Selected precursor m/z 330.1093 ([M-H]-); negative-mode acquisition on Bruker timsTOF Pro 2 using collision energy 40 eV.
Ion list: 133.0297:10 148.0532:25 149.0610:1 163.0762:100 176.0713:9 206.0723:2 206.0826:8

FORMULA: C16H17N3O5
SMILES: COc1ccc2c(c1)OCC(C(=O)Nc1ccn(CC(=O)O)n1)C2
